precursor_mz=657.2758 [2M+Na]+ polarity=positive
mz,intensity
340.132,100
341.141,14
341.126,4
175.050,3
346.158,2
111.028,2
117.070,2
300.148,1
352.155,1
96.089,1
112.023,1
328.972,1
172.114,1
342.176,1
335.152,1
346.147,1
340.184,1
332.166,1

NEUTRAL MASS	317.1427
FORMULA	C18H20FNO3
RDBE	9
GROUPS	amide; alcohol; benzene ring; aryl fluoride
SMILES	CC(O)CCC(=O)NCc1ccc(Oc2ccc(F)cc2)cc1
INSTRUMENT	Bruker timsTOF Pro 2
COLLISION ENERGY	60 eV
CCS	249.4
